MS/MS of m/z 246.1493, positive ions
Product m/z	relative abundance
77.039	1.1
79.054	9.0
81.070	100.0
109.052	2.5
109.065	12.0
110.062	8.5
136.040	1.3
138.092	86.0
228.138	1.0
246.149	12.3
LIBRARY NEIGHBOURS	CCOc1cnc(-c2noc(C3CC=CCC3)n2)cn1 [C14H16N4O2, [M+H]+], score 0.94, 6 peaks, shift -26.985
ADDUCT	[M+H]+
CANDIDATE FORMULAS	C15H19NO2 (+1.8 ppm), C12H20FNO3 (-2.8 ppm), C10H19F4NO (+7.1 ppm), C8H16FN7O (+8.1 ppm); 6 CHNOPSFCl formulas within 10 ppm
FORMULA	C15H19NO2
FRAGMENTS	138.092 C8H12NO+, 109.065 C7H9O+, 81.070 C6H9+
SMILES	CCOc1ccccc1NC(=O)C1CC=CCC1
INSTRUMENT	Bruker timsTOF Pro 2
COLLISION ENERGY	20 eV
CCS	155.1
